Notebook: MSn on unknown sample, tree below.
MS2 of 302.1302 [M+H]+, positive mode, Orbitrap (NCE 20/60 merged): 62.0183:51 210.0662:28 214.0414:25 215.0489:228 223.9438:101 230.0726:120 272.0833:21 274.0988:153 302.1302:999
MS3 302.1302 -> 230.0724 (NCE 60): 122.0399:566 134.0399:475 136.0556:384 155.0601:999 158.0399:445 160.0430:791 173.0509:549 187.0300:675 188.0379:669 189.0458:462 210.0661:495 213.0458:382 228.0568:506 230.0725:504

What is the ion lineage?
C16H17FN3O2+ -(C4H8O)-> C12H9FN3O+
- Elemental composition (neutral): C16H16FN3O2
- Which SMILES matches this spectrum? CCn1cc(C#N)c(=O)c2cc(F)c(N3CCOCC3)cc21
